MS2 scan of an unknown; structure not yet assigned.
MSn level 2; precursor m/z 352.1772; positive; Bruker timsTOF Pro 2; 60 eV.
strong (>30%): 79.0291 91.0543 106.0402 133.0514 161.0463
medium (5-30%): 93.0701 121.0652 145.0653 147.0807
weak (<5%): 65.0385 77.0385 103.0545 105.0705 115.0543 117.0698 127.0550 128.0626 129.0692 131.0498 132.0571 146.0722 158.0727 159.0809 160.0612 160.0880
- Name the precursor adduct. [M+H]+
- exact_mass_neutral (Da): 351.1695
- Which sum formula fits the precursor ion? C19H22N5O2+
- Assign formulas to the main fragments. 161.0463 C7H5N4O+, 133.0514 C6H5N4+, 121.0652 C8H9O+, 93.0701 C7H9+, 91.0543 C7H7+
- What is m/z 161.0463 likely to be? C7H5N4O+
- Anyone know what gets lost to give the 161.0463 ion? C12H17NO
- Key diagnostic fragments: 91.0543 = benzyl/tropylium; 77.0385 = phenyl
- Top-ranked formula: C19H21N5O2
- Calculate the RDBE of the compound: 12
- Functional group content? amide, methoxy, benzene ring, pyrrolidine, pyrimidine
- What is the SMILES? COc1ccccc1CC1CCCN1C(=O)Cc1nc2ncccn2n1
